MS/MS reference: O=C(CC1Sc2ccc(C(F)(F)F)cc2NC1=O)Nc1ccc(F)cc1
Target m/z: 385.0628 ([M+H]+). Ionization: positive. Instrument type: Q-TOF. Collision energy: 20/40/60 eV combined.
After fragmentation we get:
{"mz_values": [274.015,204.010,232.005,256.004,218.025,228.009,246.020,276.012,184.003,206.006,234.001,112.056,208.004,176.999],
 "intensity_values": [999,938,763,205,83,77,69,61,49,49,48,48,33,22]}
CCS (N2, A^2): 185.6
